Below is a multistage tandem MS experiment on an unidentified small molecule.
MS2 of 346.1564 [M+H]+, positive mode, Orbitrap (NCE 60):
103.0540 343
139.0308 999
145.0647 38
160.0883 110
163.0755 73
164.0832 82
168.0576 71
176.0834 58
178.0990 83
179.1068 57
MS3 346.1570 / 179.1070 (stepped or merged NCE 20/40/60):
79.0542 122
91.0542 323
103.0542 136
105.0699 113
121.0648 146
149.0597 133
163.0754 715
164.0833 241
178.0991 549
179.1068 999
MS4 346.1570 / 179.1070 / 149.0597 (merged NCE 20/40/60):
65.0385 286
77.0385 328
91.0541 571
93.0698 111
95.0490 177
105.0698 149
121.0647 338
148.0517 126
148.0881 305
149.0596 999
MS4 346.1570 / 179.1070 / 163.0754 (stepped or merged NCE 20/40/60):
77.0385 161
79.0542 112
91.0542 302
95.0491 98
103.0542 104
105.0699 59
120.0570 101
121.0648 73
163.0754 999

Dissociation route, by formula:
C20H25ClNO2+, minus C9H10ClN gives C11H15O2+, minus C2H6 gives C9H9O2+
C20H25ClNO2+, minus C9H10ClN gives C11H15O2+, minus CH4 gives C10H11O2+
- Give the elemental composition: C20H24ClNO2
- Which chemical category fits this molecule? Tetrahydroisoquinolines
- Structure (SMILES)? COc1cc2c(cc1OC)C(C)N(CCc1ccc(Cl)cc1)CC2
